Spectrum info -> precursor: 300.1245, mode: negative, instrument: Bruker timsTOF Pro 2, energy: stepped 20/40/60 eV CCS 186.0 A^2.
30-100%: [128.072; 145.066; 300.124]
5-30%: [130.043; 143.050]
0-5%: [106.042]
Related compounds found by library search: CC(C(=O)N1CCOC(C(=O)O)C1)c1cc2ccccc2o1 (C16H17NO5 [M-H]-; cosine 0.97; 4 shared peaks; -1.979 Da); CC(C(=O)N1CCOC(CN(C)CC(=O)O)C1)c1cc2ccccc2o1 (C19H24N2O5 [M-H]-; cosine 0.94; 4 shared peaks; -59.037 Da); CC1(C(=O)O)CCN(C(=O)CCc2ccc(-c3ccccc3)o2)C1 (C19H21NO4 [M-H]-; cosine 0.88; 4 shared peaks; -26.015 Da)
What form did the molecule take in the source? [M-H]-
Give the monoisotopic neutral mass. 301.1314
Which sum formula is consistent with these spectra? C17H19NO4
Assign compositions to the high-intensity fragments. 145.066 C10H9O-, 143.050 C10H7O-, 128.072 C6H10NO2-
Predicted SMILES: CC(C(=O)N1CCC(C)(C(=O)O)C1)c1cc2ccccc2o1
